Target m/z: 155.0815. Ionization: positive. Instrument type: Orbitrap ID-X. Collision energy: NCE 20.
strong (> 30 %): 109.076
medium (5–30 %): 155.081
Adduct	[M+H]+
Candidate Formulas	C7H10N2O2 (0.0 ppm)
Formula	C7H10N2O2
Fragments	109.076 C6H9N2+
Neutral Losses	CH2O2 (formic acid (or H2O + CO)) to 109.076
Groups	carboxylic acid; imidazole
Smiles	O=C(O)C(C)(C)c1cnc[nH]1
Name	2-(1H-imidazol-4-yl)-2-methylpropanoic acid
